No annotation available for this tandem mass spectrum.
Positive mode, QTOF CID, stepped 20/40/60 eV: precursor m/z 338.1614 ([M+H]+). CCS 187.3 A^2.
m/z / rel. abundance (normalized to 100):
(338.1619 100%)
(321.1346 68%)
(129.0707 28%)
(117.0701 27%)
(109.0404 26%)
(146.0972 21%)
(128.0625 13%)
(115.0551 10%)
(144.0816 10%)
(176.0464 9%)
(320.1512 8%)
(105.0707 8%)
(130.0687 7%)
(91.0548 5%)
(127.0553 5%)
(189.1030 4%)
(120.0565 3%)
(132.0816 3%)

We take [M+H]+, so the intact neutral weighs 338.1614 - 1.0073 = 337.1541 Da.
There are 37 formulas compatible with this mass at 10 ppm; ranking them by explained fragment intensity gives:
C18H19N5O2 +0.7 ppm, 97%
C15H20FN5O3 -2.7 ppm, 97%
C16H24N3O3P -4.2 ppm, 97%
Parsimony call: C18H19N5O2 (+0.7 ppm, RDBE 12) beats C15H20FN5O3, which covers the fragments equally but needs more heteroatom kinds.
Fragment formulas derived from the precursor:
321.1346 C18H17N4O2+, loss of ammonia (H3N)
146.0972 C10H12N+, loss of C8H8N4O2
129.0707 C10H9+, loss of C8H11N5O2
128.0625 C10H8+, loss of C8H12N5O2
117.0701 C9H9+, loss of C9H11N5O2
115.0551 C9H7+, loss of C9H13N5O2
109.0404 C5H5N2O+, loss of C13H15N3O
Fragment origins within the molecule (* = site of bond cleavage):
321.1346 *Cc1ccccc1CC(*)CNC(=O)c1cc(-c2ccn(C)n2)on1
146.0972 *CC1Cc2ccccc2CN1
Hence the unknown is Cn1ccc(-c2cc(C(=O)NCC3Cc4ccccc4CN3)no2)n1, corresponding to C18H19N5O2.
